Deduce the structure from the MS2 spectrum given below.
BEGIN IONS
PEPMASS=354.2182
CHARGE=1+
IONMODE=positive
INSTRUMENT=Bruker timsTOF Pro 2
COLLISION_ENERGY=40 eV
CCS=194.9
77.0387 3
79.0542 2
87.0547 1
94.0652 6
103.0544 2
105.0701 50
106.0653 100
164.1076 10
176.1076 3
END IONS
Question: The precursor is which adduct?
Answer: [M+H]+
Question: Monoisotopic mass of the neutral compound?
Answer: 353.2103
Question: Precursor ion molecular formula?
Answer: C21H28N3O2+
Question: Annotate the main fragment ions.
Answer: 164.1076 C10H14NO+, 106.0653 C7H8N+, 105.0701 C8H9+, 94.0652 C6H8N+
Question: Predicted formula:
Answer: C21H27N3O2
Question: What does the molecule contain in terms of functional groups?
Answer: amide; urea; benzene ring
Question: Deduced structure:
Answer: CC(C)C(=O)Nc1ccc(CNC(=O)N(C)C(C)c2ccccc2)cc1
